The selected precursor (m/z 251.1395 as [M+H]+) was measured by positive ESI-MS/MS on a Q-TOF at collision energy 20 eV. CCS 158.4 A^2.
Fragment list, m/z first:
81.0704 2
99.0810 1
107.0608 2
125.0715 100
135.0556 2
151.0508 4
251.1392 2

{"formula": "C13H18N2O3", "smiles": "Cc1ccc(NC(=O)C(C)(O)C2CCC2)c(O)n1"}
